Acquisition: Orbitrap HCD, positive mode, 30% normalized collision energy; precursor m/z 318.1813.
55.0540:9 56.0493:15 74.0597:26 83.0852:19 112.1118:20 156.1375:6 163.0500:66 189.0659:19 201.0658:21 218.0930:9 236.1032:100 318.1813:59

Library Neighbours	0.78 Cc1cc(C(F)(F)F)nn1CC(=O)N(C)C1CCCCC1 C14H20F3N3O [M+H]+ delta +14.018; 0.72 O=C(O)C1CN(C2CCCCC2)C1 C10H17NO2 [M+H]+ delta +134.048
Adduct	[M+H]+
Candidate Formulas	C8H25FN7O3P (-0.1 ppm), C17H23N3O3 (+0.3 ppm), C14H24FN3O4 (-3.3 ppm); 13 CHNOPSFCl formulas within 5 ppm
Formula	C17H23N3O3
Smiles	c1cc(OCC(O)CNC2CCCCC2)ccc1-c1nnco1
